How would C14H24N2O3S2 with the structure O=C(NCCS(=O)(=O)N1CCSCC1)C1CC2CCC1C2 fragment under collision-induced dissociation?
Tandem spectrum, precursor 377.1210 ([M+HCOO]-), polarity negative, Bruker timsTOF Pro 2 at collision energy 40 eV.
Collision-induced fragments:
intense (>30%):
166.001 [C4H8NO2S2-] / 271.112 [C12H19N2O3S-]
moderate (5-30%):
64.970 [HO2S-] / 105.997 [C2H4NO2S-] / 120.012 [C3H6NO2S-] / 230.083
faint (<5%):
138.093 [C8H12NO-] / 164.110 [C10H14NO-]
Collision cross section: 187.6
